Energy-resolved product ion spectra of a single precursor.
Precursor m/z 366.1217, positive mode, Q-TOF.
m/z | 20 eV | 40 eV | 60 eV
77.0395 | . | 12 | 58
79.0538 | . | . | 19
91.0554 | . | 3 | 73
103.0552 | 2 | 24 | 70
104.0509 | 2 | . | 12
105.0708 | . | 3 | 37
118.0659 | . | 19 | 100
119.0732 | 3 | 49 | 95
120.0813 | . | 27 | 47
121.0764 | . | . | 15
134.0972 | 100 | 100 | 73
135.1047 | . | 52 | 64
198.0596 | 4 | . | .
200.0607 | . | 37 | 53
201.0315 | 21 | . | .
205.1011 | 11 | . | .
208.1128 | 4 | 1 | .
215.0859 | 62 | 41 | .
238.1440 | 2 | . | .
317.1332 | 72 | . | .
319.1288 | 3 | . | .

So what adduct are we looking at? [M+Na]+. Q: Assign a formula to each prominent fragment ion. 135.1047 C9H13N+, 120.0813 C8H10N+, 119.0732 C8H9N+, 79.0538 C6H7+. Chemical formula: C18H18FN3O3. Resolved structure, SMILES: CN1CCN(C(=O)c2ccccc2OCC(N)=O)c2cc(F)ccc21.
